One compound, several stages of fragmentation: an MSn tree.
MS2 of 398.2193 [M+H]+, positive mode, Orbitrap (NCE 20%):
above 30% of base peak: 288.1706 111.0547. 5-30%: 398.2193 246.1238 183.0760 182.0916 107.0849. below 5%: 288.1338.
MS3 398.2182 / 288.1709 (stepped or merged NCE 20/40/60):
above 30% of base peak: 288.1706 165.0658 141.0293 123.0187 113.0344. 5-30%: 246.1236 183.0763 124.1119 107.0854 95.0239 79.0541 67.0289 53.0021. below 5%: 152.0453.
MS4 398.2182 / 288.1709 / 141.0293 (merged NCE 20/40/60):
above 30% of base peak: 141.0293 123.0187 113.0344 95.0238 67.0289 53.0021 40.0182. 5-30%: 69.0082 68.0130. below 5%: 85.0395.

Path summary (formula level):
C21H28N5O3+, minus C5H6N2O gives C16H22N3O2+
formula	C21H27N5O3
smiles	Cc1cnc(OCC23CCCC2CN(C(=O)c2ccc(=O)n(C(C)C)n2)C3)nc1
